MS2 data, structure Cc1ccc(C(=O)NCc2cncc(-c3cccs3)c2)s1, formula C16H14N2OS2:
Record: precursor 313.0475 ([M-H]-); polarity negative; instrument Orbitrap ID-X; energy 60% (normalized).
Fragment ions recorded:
56.9798 10
97.0111 100 C5H5S-
160.0217 17
206.9679 6
